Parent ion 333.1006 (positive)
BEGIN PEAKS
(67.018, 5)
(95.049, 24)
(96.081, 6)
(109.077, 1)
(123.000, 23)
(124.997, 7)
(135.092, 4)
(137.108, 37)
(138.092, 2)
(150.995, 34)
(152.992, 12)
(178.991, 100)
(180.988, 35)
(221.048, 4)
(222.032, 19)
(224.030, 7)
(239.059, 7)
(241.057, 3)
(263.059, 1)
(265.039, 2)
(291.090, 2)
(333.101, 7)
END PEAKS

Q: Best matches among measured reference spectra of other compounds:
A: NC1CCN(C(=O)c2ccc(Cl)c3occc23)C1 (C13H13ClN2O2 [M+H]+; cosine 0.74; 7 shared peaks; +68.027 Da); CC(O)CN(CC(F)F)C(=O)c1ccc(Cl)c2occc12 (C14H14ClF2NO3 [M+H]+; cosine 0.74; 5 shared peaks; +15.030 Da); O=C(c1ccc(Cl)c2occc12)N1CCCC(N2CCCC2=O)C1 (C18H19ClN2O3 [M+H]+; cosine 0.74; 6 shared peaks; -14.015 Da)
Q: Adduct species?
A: [M+H]+
Q: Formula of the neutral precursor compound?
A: C17H17ClN2O3
Q: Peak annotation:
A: 178.991 C9H4ClO2+, 150.995 C8H4ClO+, 137.108 C8H13N2+, 123.000 C7H4Cl+, 95.049 C6H7O+
Q: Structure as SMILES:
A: O=C1CC2(CCC2)N(C(=O)c2ccc(Cl)c3occc23)CCN1
Q: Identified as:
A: 5-(7-chloro-1-benzofuran-4-carbonyl)-5,8-diazaspiro[3.6]decan-9-one
Q: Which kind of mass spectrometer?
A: Bruker timsTOF Pro 2
Q: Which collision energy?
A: stepped 20/40/60 eV
Q: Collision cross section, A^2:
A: 173.1
